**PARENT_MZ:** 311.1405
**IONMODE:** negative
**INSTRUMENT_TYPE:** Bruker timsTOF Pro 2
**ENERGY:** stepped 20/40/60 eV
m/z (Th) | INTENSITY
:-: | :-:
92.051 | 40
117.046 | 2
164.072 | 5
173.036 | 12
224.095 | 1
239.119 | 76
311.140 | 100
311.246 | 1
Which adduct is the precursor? [M-H]-
From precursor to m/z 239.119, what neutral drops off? C3H4O2
Best-fit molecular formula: C18H20N2O3
Hydrogen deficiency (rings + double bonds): 10
Suggested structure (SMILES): COCC(=O)Nc1ccccc1C(=O)NC(C)c1ccccc1
